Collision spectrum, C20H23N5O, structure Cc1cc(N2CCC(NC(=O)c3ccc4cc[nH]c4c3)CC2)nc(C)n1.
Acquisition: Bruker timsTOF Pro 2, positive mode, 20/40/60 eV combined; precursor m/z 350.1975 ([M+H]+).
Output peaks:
strong (>30%): 144.0450 [C9H6NO+] 350.1981 [C20H24N5O+] 116.0499 [C8H6N+]
medium (5-30%): 136.0875 [C7H10N3+] 207.1607 [C11H19N4+] 190.1345 [C11H16N3+]
weak (<5%): 89.0386
Ion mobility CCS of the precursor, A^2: 195.9
